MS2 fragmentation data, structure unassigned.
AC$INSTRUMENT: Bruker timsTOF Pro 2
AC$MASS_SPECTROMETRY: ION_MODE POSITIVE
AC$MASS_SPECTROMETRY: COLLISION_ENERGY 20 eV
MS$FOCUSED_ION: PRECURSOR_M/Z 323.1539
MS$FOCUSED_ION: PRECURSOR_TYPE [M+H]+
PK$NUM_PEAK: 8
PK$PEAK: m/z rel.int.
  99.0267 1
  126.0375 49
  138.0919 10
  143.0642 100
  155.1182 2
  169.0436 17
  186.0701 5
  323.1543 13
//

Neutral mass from [M+H]+: 323.1539 - 1.0073 = 322.1466 Da.
My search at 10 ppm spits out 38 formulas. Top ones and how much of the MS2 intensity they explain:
C15H22N4O2S +0.9 ppm, 100%
C12H23FN4O3S -2.7 ppm, 100%
C10H23ClN8S +3.5 ppm, 91%
C13H27N2O3PS -4.3 ppm, 98%
Coverage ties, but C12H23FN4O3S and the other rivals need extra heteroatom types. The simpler C15H22N4O2S is right (+0.9 ppm; RDBE 7).
Peak-by-peak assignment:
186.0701 C7H12N3OS+, loss of C8H11NO
169.0436 C7H9N2OS+, loss of C8H14N2O
143.0642 C6H11N2S+, loss of C9H12N2O2
138.0919 C8H12NO+, loss of C7H11N3OS
126.0375 C6H8NS+, loss of C9H15N3O2
Substructures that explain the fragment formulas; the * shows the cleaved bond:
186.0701 *NC(=O)NCc1ncc(CC)s1
169.0436 *C(=O)NCc1ncc(CC)s1
143.0642 *NCc1ncc(CC)s1
138.0919 *C12CCCCC1NC(=O)C2
Everything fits CCc1cnc(CNC(=O)NC23CCCCC2NC(=O)C3)s1, a C15H22N4O2S molecule.
Any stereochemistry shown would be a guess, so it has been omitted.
